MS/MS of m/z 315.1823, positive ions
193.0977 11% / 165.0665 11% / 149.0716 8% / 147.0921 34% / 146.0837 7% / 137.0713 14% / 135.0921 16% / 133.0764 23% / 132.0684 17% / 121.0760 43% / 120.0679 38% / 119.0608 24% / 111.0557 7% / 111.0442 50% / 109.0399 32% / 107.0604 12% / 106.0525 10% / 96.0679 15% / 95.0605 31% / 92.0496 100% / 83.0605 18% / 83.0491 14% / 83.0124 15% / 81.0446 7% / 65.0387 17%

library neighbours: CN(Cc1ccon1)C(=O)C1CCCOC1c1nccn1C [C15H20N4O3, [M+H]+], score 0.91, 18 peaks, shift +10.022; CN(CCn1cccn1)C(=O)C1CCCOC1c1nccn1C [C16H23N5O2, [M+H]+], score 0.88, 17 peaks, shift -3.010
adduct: [M+H]+
candidate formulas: C17H22N4O2 (+2.4 ppm), C14H28F2O3S (+7.3 ppm), C14H26N4O2S (-8.4 ppm), C11H27ClN4O4 (+9.4 ppm); 28 CHNOPSFCl formulas within 10 ppm
formula: C17H22N4O2
smiles: CN(Cc1cccnc1)C(=O)C1CCCOC1c1nccn1C
instrument: Bruker timsTOF Pro 2
collision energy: 60 eV
ccs: 167.0
